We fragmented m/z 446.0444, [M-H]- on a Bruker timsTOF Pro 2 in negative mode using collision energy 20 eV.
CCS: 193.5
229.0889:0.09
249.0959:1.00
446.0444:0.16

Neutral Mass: 447.0506
Formula: C19H16BrF2N5O
Smiles: O=C(Nc1ccc(Br)cc1)N1CCn2c(Cc3cccc(F)c3F)nnc2C1
